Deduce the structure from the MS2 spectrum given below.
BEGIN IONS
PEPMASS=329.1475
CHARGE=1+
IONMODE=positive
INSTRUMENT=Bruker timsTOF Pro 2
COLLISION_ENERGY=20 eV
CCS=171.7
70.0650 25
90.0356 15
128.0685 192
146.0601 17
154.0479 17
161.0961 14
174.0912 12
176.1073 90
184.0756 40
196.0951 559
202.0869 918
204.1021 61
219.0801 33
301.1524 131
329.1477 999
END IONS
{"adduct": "[M+H]+", "neutral_mass": "328.1399", "formula": "C16H19F3N2O2", "groups": "amide; lactam; benzene ring; trifluoromethyl", "smiles": "CN(CCC(F)(F)F)C(=O)CCCc1ccc2c(c1)CC(=O)N2"}
